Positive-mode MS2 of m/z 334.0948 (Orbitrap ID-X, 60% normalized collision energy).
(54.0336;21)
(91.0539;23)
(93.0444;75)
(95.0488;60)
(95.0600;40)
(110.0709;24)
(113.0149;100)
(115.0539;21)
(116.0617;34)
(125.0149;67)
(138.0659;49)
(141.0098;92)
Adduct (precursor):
[M+H]+
Neutral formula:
C16H16ClN3O3
Formula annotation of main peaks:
141.0098 C7H6ClO+, 113.0149 C6H6Cl+, 93.0444 C5H5N2+
Anything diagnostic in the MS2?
125.0149 = chlorobenzyl
Can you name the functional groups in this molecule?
carboxylic acid; amide; benzene ring; pyrimidine; aryl chloride
Assigned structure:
CCC(NC(=O)c1ccnc(C)n1)(C(=O)O)c1ccc(Cl)cc1
